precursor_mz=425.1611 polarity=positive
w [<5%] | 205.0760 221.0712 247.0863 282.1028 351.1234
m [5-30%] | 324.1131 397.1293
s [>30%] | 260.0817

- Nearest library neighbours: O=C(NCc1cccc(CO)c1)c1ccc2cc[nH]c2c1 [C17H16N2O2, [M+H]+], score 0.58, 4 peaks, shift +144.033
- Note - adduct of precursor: [M+H]+
- Which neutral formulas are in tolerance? C25H20N4O3 (+0.7 ppm), C12H27F2N4O8P (+0.9 ppm), C17H30ClN2O6P (+1.9 ppm), C13H29FN2O10S (+2.7 ppm); 101 CHNOPSFCl formulas within 5 ppm
- what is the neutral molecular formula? C25H20N4O3
- Report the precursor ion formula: C25H21N4O3+
- Write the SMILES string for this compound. CCOC(=O)c1cccc(NC(=O)c2cnc(-c3ccccc3)nc2-c2ccncc2)c1
- Name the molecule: ETHYL 3-[2-PHENYL-4-(PYRIDIN-4-YL)PYRIMIDINE-5-AMIDO]BENZOATE
- MS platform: Orbitrap ID-X
- Collision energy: 60% (normalized)
